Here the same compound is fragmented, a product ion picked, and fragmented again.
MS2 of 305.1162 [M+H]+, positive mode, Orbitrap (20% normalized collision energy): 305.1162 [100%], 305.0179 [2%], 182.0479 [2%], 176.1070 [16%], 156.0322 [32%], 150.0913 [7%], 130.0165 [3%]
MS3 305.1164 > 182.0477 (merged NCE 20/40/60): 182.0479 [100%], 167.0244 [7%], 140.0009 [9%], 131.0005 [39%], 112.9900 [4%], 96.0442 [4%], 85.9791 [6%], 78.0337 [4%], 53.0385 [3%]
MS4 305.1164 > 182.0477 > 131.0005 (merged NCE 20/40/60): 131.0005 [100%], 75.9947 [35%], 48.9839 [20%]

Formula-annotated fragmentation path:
C15H18ClN4O+ -(C7H9NO)-> C8H9ClN3+
Question: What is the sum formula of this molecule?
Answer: C15H17ClN4O
Question: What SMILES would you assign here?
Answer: COc1cccc(N2CCN(c3ncc(Cl)cn3)CC2)c1
